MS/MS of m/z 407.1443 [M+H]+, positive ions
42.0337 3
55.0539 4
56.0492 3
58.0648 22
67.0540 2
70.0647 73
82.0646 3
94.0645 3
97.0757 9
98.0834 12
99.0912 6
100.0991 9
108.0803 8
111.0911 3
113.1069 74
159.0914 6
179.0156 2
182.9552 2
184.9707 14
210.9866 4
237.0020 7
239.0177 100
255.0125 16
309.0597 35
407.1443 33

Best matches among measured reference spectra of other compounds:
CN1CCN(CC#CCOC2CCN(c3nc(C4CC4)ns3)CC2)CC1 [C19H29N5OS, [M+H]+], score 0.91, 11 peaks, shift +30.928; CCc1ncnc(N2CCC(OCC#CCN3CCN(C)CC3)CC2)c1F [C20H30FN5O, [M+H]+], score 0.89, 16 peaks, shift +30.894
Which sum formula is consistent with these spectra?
C19H27BrN4O
Formula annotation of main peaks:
239.0177 C10H12BrN2+; 113.1069 C6H13N2+; 70.0647 C4H8N+
In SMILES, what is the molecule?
CN1CCN(CC#CCOC2CCN(c3ccncc3Br)CC2)CC1
Instrument:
Orbitrap ID-X
CE:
NCE 45
